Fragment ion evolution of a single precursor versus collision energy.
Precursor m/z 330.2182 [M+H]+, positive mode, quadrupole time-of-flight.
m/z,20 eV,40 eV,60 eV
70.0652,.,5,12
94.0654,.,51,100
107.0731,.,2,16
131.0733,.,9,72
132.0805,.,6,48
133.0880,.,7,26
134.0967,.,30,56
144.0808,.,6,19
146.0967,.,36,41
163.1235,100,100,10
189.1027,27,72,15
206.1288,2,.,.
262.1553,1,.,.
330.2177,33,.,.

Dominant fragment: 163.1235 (C10H15N2+) at low energy, 94.0654 (C6H8N+) at high energy.
1. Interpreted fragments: 189.1027 C11H13N2O+, 163.1235 C10H15N2+, 146.0967 C10H12N+, 144.0808 C10H10N+, 134.0967 C9H12N+, 133.0880 C9H11N+, 132.0805 C9H10N+, 131.0733 C9H9N+
2. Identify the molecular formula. C19H27N3O2
3. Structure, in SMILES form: Cc1cccc(C2CCCN2C(=O)NC2CCOC(C3CC3)C2)n1
